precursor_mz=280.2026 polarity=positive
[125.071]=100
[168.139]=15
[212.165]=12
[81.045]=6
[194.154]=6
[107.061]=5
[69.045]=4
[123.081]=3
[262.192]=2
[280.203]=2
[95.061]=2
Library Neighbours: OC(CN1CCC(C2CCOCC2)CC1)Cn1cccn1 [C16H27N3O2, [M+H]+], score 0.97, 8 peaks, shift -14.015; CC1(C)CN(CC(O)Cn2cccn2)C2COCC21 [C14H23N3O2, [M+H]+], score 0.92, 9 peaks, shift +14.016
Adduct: [M+H]+
Candidate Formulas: C8H25N9S (-0.1 ppm), C15H25N3O2 (+2.3 ppm), C13H30NO3P (-3.6 ppm), C14H30ClNO2 (-4.2 ppm), C10H26ClN7 (+5.4 ppm); 8 CHNOPSFCl formulas within 10 ppm
Formula: C15H25N3O2
Smiles: OC(CN1CCCC2(CCOCC2)C1)Cn1cccn1
Instrument: Bruker timsTOF Pro 2
Collision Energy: 40 eV
Ccs: 163.0
